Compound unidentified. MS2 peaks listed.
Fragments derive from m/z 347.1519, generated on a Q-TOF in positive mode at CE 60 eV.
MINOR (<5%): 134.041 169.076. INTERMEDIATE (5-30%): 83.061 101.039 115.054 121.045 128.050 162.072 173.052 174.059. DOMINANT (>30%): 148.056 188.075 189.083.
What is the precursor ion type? [M+H]+
So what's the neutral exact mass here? 346.1441
Deduce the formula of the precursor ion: C17H20FN4O3+
What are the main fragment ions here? 189.083 C11H10FN2+, 188.075 C11H9FN2+, 174.059 C10H7FN2+, 173.052 C10H6FN2+, 169.076 C11H9N2+, 134.041 C8H5FN+, 83.061 C4H7N2+
Label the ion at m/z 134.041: C8H5FN+
Which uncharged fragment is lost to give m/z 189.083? C6H10N2O3
Composition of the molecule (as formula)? C17H19FN4O3
Count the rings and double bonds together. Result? 10
Q: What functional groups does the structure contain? carboxylic acid, urea, benzene ring, imidazole, aryl fluoride
Give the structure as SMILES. Cn1ccnc1C(NC(=O)NC1CC(C(=O)O)C1)c1ccccc1F
Can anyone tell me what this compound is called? (1s,3s)-3-({[(2-fluorophenyl)(1-methyl-1H-imidazol-2-yl)methyl]carbamoyl}amino)cyclobutane-1-carboxylic acid
